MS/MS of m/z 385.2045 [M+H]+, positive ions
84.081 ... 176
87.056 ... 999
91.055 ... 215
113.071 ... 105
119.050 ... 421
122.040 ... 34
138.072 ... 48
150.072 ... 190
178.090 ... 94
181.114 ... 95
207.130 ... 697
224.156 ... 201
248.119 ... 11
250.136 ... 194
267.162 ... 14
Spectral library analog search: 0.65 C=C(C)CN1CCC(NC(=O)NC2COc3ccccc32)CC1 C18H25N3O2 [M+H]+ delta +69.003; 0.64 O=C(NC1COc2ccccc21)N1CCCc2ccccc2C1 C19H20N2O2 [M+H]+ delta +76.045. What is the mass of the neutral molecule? 384.1962. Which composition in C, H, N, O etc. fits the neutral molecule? C21H25FN4O2. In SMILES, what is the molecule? C1CN(CCNC(=O)NC2COc3ccccc32)CCN1c1ccc(F)cc1. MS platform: Bruker timsTOF Pro 2. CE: 40 eV. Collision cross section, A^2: 197.8.
